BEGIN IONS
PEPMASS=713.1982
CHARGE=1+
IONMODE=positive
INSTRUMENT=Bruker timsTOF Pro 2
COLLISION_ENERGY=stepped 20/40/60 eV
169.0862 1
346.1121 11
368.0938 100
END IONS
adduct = [2M+Na]+
formula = C18H19NO4S
smiles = N1(S(=O)(=O)c2ccc(CC(=O)O)cc2)CCCc2c(C)cccc21
name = 2-{4-[(5-methyl-1,2,3,4-tetrahydroquinolin-1-yl)sulfonyl]phenyl}acetic acid
